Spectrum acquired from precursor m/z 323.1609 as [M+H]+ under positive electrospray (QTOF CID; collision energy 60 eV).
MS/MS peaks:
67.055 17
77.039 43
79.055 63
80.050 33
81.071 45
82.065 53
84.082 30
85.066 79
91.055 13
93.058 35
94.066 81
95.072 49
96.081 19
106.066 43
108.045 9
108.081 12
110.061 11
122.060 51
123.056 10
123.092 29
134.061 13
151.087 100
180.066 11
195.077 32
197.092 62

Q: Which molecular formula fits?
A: C16H22N2O5
Q: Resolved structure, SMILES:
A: O=C(O)c1cc(C2CCN(C(=O)CC3CCCCO3)CC2)no1
